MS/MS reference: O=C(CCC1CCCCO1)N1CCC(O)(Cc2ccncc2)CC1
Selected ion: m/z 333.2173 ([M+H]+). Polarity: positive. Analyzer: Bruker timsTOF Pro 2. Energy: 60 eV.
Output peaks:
strong (>30%): 146.0969 132.0804 94.0655
medium (5-30%): 175.1238 144.0810 131.0725 130.0658 118.0654 117.0572 97.0649 95.0858 93.0575 85.0283 81.0700 79.0545 77.0387
